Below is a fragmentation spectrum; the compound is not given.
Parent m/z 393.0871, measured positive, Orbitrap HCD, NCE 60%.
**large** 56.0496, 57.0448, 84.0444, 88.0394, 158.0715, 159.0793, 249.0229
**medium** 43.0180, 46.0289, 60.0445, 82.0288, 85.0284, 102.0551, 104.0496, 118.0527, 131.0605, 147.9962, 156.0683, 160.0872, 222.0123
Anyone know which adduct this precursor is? [M+H]+
Molecular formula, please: C16H14ClFN6O3
SMILES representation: NC(CC(=O)O)Cn1nnc(-c2ccc(Oc3ncc(Cl)cc3F)cc2)n1
